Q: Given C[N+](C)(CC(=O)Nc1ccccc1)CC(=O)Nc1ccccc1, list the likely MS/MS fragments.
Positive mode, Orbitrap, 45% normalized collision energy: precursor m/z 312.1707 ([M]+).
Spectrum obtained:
strong | 58.065; 106.065
medium | 179.118
weak | 79.054; 134.060
